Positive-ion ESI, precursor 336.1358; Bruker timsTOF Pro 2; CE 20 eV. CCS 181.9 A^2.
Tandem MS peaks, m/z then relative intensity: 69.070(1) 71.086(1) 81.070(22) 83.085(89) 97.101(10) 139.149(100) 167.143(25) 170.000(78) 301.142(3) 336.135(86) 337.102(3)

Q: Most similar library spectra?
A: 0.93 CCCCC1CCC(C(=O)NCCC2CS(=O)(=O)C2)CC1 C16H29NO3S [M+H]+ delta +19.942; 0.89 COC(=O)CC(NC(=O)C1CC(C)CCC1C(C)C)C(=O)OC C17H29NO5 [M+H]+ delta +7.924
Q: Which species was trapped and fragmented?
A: [M+H]+
Q: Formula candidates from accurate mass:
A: C17H22NO4P (-0.4 ppm), C14H20F3N3OS (+1.8 ppm), C12H22F4NO3P (+3.5 ppm), C11H21N5O5S (+6.5 ppm), C12H14FN9O2 (+9.2 ppm); 58 CHNOPSFCl formulas within 10 ppm
Q: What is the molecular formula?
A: C14H20F3N3OS
Q: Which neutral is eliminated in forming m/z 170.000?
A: C11H18O
Q: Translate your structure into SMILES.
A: C1(C(C)(C)C)CCC(C(=O)Nc2nnc(C(F)(F)F)s2)CC1
